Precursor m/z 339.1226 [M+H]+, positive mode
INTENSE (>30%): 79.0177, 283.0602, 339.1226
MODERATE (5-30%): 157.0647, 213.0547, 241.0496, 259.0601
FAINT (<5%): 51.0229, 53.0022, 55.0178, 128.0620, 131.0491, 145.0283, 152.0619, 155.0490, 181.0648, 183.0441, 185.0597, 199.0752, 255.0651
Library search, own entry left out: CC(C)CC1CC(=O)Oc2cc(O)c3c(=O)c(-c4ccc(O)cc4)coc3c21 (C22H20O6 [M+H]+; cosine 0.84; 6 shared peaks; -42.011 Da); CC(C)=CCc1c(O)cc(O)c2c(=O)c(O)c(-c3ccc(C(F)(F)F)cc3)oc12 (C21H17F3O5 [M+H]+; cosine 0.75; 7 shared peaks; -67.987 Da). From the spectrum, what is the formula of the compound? C20H18O5. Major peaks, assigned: 283.0602 C16H11O5+; 241.0496 C14H9O4+; 213.0547 C13H9O3+. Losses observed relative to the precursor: C4H8 (butene) to 283.0602. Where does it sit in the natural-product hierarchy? Shikimates and Phenylpropanoids; Isoflavonoids. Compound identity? Lupiwighteone. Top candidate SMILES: CC(C)=CCc1c(O)cc(O)c2c(=O)c(-c3ccc(O)cc3)coc12. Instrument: Orbitrap ID-X, MSn scans merged into one pseudo-MS2. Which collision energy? stepped or merged NCE 20/40/45/60.
